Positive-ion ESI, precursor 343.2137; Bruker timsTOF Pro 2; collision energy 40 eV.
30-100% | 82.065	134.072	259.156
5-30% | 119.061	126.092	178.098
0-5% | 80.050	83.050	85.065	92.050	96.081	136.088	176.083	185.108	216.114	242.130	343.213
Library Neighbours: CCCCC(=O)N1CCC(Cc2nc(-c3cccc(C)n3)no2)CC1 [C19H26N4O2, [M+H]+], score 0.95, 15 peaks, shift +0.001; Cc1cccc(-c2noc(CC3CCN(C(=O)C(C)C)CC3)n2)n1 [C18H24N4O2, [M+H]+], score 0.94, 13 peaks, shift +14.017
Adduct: [M+H]+
Neutral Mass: 342.2056
Candidate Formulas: C10H28FN8O2P (+2.2 ppm), C19H26N4O2 (+2.5 ppm), C17H25F3N4 (+9.6 ppm); 33 CHNOPSFCl formulas within 10 ppm
Formula: C19H26N4O2
Groups: amide; pyridine; piperidine
Smiles: Cc1cccc(-c2noc(CC3CCN(C(=O)CC(C)C)CC3)n2)n1
